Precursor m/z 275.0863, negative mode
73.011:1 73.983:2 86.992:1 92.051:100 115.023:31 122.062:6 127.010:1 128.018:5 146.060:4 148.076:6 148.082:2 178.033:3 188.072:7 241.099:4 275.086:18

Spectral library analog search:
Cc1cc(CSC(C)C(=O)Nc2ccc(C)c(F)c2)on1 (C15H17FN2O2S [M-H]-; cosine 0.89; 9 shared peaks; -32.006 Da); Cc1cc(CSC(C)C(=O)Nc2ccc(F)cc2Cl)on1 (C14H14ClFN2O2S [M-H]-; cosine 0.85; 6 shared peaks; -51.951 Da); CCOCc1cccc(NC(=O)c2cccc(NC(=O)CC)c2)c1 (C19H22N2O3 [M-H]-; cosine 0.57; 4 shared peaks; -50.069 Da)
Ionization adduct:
[M-H]-
Formulas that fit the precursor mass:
C9H19F2O5P (-0.9 ppm), C22H12 (-1.2 ppm), C14H16N2O2S (+1.2 ppm), C11H14F2N2O4 (+5.1 ppm); 36 CHNOPSFCl formulas within 10 ppm
Which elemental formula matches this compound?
C14H16N2O2S
Major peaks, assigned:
148.076 C9H10NO-; 122.062 C7H8NO-; 92.051 C6H6N-
Molecular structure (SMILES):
Cc1cc(CSC(C)C(=O)Nc2ccccc2)on1
Instrument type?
Bruker timsTOF Pro 2
Energy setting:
stepped 20/40/60 eV
CCS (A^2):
163.6
